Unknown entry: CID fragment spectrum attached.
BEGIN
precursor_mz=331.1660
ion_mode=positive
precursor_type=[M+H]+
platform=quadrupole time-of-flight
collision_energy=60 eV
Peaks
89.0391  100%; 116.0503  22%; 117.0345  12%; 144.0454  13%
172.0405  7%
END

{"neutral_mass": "330.1580", "precursor_ion": "C18H23N2O4+", "fragments": "172.0405 C10H6NO2+, 144.0454 C9H6NO+, 117.0345 C8H5O+, 116.0503 C8H6N+, 89.0391 C7H5+", "formula": "C18H22N2O4", "rdbe": "9", "groups": "carboxylic acid; amide; benzene ring", "smiles": "CC(C)CC(CNC(=O)c1cccc(-c2cnco2)c1)CC(=O)O"}
